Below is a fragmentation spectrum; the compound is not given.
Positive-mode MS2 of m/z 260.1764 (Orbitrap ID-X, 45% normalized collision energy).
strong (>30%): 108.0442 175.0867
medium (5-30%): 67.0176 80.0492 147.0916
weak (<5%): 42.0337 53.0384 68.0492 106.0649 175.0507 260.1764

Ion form [M+H]+; neutral M computed as 260.1764 - 1.0073 = 259.1691.
For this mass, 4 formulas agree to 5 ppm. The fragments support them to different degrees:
C12H22FN3O2 -1.9 ppm, 11%
C15H21N3O +2.6 ppm, 99%
C13H26NO2P -3.8 ppm, 11%
C14H26ClNO -4.5 ppm, 2%
Best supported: C15H21N3O, mass error +2.6 ppm, RDBE 7.
Breaking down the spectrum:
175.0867 C10H11N2O+, loss of C5H11N
147.0916 C9H11N2+, loss of C6H11NO
80.0492 C5H6N+, loss of C10H16N2O
67.0176 C4H3O+, loss of C11H19N3
These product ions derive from C1CC(CNC(=O)c2c(C)nc(C3CC3)nc2C)C1, molecular formula C15H21N3O.
